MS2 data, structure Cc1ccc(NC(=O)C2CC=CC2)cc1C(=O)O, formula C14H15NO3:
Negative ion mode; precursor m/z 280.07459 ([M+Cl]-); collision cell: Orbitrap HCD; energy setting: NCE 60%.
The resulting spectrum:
BEGIN PEAKS
	200.10673 (rel. 31) <C13H14NO->
	110.06052 (rel. 46) <C6H8NO->
	106.06554 (rel. 30) <C7H8N->
	41.99809 (rel. 100) <CNO->
END PEAKS
